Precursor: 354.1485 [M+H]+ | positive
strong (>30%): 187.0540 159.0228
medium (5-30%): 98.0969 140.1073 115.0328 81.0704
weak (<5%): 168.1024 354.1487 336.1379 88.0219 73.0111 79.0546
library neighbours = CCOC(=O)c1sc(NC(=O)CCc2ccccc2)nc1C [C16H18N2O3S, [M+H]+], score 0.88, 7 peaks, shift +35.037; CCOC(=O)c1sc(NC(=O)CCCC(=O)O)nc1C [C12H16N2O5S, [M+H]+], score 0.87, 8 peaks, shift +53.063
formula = C16H23N3O4S
fragments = 140.1073 C8H14NO+; 115.0328 C4H7N2S+; 98.0969 C6H12N+; 81.0704 C6H9+
groups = ester; amide; thiazole
name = ethyl 2-(2-cyclopentyl-2-acetamidoacetamido)-4-methyl-1,3-thiazole-5-carboxylate
smiles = CCOC(=O)c1sc(NC(=O)C(NC(C)=O)C2CCCC2)nc1C
instrument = Bruker timsTOF Pro 2
collision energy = stepped 20/40/60 eV
ccs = 188.3
